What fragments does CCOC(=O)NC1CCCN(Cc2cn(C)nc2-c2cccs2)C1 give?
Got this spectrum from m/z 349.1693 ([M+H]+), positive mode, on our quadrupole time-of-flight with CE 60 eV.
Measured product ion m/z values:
moderate (5–30 %):
80.050 [C5H6N+]	92.050 [C6H6N+]	117.058	121.011	122.007	132.069 [C8H8N2+]	134.007 [C7H4NS+]	143.061	144.068 [C9H8N2+]	148.022 [C8H6NS+]	149.029	150.038	160.022 [C9H6NS+]	161.017 [C8H5N2S+]	162.025 [C8H6N2S+]
intense (> 30 %):
109.011	110.007	133.077 [C8H9N2+]	136.022	177.049 [C9H9N2S+]
